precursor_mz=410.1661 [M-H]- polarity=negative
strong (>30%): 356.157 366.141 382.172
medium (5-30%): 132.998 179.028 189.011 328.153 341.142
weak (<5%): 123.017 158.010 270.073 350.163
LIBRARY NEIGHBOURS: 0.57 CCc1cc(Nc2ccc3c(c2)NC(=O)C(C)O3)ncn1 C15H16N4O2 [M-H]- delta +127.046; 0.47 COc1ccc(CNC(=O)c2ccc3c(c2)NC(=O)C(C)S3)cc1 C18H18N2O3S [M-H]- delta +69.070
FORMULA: C21H25N5O2S
SMILES: CC1Sc2ccc(C(=O)N3CCC(c4nnc5n4CCCC5)CC3)cc2NC1=O
INSTRUMENT: Bruker timsTOF Pro 2
COLLISION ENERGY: 60 eV
CCS: 197.8
